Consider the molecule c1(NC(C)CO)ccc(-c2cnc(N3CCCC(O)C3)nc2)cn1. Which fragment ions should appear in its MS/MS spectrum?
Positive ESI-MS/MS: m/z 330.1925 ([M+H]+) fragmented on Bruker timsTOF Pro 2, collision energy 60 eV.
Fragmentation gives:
Peak m/z;I
146.073;41
199.097;39
200.094;55
209.083;58
214.110;90
226.110;100
254.141;59
272.152;69
